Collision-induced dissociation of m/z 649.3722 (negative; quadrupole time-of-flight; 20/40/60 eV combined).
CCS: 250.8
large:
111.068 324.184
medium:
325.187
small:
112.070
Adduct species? [2M-H]-. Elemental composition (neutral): C18H23N5O. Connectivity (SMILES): Cc1n[nH]c(CNC(=O)NC2C3CCC2Cc2ccccc2C3)n1.
